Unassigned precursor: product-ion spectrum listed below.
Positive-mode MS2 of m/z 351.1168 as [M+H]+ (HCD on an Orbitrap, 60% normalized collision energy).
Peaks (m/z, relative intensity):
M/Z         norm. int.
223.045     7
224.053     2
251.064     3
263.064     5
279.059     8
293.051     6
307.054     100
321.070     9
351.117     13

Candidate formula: C20H18N2O2S
Can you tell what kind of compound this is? Phenylpropanoids and polyketides / Coumarins and derivatives
Output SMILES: CCN(CC)c1ccc2cc(-c3nc4ccccc4s3)c(=O)oc2c1
Name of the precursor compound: Coumarin 6
